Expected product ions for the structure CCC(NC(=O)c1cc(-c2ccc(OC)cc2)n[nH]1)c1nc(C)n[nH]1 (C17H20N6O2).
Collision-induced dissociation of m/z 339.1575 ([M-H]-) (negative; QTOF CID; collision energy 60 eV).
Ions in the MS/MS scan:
strong (>30%): 158.049 118.029
medium (5-30%): 122.073 [C6H8N3-] 143.024
weak (<5%): 201.054 [C8H5N6O-]
Collision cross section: 192.9
